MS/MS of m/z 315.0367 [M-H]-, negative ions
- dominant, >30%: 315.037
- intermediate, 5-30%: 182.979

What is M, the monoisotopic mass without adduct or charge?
316.0437
Top-ranked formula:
C16H13ClN2OS
What's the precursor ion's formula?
C16H12ClN2OS-
Fragmentation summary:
182.979 C7H4ClN2S-
Write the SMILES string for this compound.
O=C(CCc1ccccc1)Nc1nc2ccc(Cl)cc2s1
MS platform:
Orbitrap ID-X
Collision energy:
20% (normalized)
